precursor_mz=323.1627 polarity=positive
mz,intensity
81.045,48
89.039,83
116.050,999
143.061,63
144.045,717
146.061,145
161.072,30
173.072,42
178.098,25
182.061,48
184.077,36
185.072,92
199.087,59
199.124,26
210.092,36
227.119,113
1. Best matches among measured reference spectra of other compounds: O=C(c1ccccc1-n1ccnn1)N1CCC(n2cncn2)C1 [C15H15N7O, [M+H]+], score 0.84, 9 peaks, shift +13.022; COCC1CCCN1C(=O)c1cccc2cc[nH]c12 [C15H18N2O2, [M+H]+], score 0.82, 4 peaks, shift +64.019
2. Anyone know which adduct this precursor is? [M+H]+
3. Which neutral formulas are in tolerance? C14H27O6P (+2.8 ppm), C17H18N6O (+3.8 ppm), C21H22O3 (-4.6 ppm), C16H22N2O5 (+7.9 ppm); 36 CHNOPSFCl formulas within 10 ppm
4. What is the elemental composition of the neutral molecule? C17H18N6O
5. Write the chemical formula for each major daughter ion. 146.061 C9H8NO+, 144.045 C9H6NO+, 116.050 C8H6N+
6. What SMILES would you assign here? O=C(c1ccccc1-n1ccnn1)N1CCCC(n2cccn2)C1
7. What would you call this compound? 3-(1H-pyrazol-1-yl)-1-[2-(1H-1,2,3-triazol-1-yl)benzoyl]piperidine
8. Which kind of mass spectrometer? Bruker timsTOF Pro 2
9. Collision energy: 40 eV
